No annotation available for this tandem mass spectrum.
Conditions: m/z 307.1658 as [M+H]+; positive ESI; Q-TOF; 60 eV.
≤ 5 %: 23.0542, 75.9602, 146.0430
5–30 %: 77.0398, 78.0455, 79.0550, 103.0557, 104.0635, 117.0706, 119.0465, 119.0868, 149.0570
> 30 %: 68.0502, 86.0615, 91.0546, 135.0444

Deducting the [M+H]+ adduct from the precursor gives 307.1658 - 1.0073 = 306.1585 Da.
Formula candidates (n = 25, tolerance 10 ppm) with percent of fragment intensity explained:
C16H22N2O4 +1.8 ppm, 98%
C10H23N6O3P +5.2 ppm, 79%
C14H19FN6O -6.3 ppm, 98%
C9H19FN8O3 +6.9 ppm, 82%
C11H20F2N6O2 -10.0 ppm, 82%
Candidate C16H22N2O4 preferred (+1.8 ppm, RDBE 7); candidates such as C14H19FN6O achieve the same coverage only with more heteroatom kinds.
Diagnostic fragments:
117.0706 C9H9+, loss of C7H14N2O4
103.0557 C8H7+, loss of C8H16N2O4
86.0615 C4H8NO+, loss of C12H15NO3
79.0550 C6H7+, loss of C10H16N2O4
68.0502 C4H6N+, loss of C12H17NO4
Fragment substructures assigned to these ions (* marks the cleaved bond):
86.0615 *C1CC(O)CN1
68.0502 *C1CNC(*)C1
We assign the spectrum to N-[2-(1,3-dioxaindan-5-yl)-2-methylpropyl]-4-hydroxypyrrolidine-2-carboxamide, formula C16H22N2O4, SMILES CC(C)(CNC(=O)C1CC(O)CN1)c1ccc2c(c1)OCO2.
